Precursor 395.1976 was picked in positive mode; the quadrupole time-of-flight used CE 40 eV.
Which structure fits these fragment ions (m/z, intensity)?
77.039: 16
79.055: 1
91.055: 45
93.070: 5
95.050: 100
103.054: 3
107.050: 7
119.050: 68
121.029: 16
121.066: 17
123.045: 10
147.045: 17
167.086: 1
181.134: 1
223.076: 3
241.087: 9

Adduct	[M+H]+
Formula	C23H26N2O4
Groups	amide, benzene ring, piperazine
Smiles	O=C(c1ccccc1OCCOc1ccccc1)N1CCN(C(=O)C2CC2)CC1
